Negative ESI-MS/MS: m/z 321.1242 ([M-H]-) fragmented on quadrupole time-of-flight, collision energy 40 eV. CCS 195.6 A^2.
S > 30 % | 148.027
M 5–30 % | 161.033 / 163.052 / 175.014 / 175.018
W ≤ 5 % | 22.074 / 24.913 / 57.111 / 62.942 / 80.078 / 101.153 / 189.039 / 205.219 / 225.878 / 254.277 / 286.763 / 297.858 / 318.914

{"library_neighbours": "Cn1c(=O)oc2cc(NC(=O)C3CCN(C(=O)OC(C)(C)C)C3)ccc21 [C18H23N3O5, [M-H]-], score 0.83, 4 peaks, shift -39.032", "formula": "C19H18N2O3", "groups": "amide, benzene ring", "smiles": "c1cc2c(cc1NC(=O)C1CCCc3ccccc31)oc(=O)n2C"}
